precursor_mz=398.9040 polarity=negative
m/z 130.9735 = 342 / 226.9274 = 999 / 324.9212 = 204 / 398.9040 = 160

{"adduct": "[M-H]-", "neutral_mass": "399.9122", "formula": "C12H9BrN4OS3", "fragments": "226.9274 C7H4BrN2S-", "rdbe": "10", "smiles": "Cc1nnc(SCC(=O)Nc2nc3ccc(Br)cc3s2)s1", "name": "N-(6-bromo-1,3-benzothiazol-2-yl)-2-[(5-methyl-1,3,4-thiadiazol-2-yl)sulfanyl]acetamide", "instrument": "Orbitrap ID-X", "collision_energy": "NCE 20%"}
